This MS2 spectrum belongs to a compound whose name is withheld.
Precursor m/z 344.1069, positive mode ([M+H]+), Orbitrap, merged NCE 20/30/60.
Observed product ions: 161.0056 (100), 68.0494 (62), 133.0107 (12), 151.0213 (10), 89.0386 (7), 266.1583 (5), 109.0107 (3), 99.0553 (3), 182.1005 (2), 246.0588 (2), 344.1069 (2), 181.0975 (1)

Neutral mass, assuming [M+H]+: 344.1069 - 1.0073 = 343.0996 Da.
37 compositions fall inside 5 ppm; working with C17H17N3O3S (+1.6 ppm; RDBE 11).
Fragments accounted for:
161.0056 C9H5OS+, loss of C8H13N3O2
133.0107 C8H5S+, loss of C9H13N3O3
68.0494 C4H6N+, loss of C13H12N2O3S
These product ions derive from CCc1nnc(C2CC(O)CN2C(=O)c2csc3ccccc23)o1, molecular formula C17H17N3O3S.
